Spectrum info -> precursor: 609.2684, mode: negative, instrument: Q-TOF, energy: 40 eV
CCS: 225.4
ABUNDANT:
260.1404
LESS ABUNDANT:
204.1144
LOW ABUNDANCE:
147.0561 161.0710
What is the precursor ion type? [2M-H]-
How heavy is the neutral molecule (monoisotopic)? 305.1376
Which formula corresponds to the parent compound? C15H19N3O4
Which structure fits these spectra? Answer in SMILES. CC(C(=O)O)C(=O)N1CCN(c2ccc(C(N)=O)cc2)CC1
Which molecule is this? 3-[4-(4-carbamoylphenyl)piperazin-1-yl]-2-methyl-3-oxopropanoic acid
